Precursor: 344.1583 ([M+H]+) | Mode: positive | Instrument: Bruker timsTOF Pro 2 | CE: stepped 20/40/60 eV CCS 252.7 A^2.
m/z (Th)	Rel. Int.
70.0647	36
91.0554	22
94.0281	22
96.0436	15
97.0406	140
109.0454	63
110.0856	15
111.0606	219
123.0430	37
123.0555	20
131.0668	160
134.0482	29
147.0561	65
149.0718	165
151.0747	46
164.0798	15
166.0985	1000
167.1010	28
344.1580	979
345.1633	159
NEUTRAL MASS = 343.1508
PRECURSOR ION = C16H21F3N3O2+
FRAGMENTS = 131.0668 C7H9F2+, 111.0606 C7H8F+, 109.0454 C7H6F+, 70.0647 C4H8N+
DIAGNOSTIC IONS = 70.0647 = pyrrolinium (proline/pyrrolidine immonium)
FORMULA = C16H20F3N3O2
RDBE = 7
GROUPS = amide, phenol, pyrrolidine, trifluoromethyl
SMILES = O=C(C1CCCC(C(F)(F)F)C1)N1CCCC1c1ccc(O)nn1
